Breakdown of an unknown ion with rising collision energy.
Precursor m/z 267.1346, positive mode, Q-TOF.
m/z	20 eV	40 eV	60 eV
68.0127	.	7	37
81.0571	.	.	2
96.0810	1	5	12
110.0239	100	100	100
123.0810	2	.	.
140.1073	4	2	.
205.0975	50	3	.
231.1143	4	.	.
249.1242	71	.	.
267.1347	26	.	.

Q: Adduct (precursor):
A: [M+H]+
Q: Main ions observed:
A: 249.1242 C13H17N2O3+, 205.0975 C11H13N2O2+, 110.0239 C5H4NO2+, 96.0810 C6H10N+, 68.0127 C3H2NO+
Q: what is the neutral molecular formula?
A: C13H18N2O4
Q: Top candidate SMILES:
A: Cc1ocnc1C(=O)N1CCCC(CCC(=O)O)C1
